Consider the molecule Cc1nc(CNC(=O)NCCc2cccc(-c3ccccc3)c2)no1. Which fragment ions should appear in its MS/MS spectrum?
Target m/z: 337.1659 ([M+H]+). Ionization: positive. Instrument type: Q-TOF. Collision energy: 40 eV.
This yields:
mz,intensity,formula
114.067,100,C4H8N3O+
141.069,3,
153.072,3,
165.071,19,C13H9+
166.077,43,C13H10+
179.085,32,C14H11+
181.101,64,C14H13+
224.110,2,
CCS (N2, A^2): 171.9
